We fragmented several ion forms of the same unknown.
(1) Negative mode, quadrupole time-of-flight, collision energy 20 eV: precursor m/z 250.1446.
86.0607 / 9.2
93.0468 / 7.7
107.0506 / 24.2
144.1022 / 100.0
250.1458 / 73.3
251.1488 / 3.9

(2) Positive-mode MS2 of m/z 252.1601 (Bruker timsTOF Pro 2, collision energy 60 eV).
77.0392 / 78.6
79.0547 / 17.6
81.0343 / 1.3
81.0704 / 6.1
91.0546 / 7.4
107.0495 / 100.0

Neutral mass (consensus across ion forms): 251.1519 from 250.1446 as [M-H]-, 251.1528 from 252.1601 as [M+H]+
Question: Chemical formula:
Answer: C14H21NO3
Question: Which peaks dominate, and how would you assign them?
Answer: from the [M-H]- precursor, 144.1022 C7H14NO2-; 107.0506 C7H7O-; 86.0607 C4H8NO-
Question: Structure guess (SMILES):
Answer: OCCC1(NCc2ccc(O)cc2)CCOCC1
